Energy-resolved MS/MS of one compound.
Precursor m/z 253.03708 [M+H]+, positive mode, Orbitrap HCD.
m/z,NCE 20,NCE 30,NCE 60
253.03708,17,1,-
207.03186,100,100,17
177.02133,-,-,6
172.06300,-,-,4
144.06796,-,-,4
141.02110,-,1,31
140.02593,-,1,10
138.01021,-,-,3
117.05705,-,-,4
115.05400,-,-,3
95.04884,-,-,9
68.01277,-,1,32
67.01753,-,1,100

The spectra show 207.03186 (C10H8ClN2O+) as the strongest signal at low energy, with 67.01753 (C4H3O+) taking its place at high energy.
Q: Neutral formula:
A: C11H9ClN2O3
Q: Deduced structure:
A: O=C(O)CC1=NN(c2cccc(Cl)c2)C(=O)C1
